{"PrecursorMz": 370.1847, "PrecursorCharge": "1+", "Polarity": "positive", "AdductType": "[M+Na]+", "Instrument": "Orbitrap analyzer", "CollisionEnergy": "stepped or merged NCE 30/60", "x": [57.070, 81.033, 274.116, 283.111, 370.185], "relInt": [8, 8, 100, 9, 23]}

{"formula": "C17H25N5O3", "diagnostic_ions": "57.070 = butyl cation", "name": "3-(3,5-DIMETHYL-1H-PYRAZOL-1-YL)-1-{3-[(3-METHYL-1,2,4-OXADIAZOL-5-YL)METHOXY]PIPERIDIN-1-YL}PROPAN-1-ONE", "smiles": "Cc1cc(C)n(CCC(=O)N2CCCC(OCc3nc(C)no3)C2)n1"}
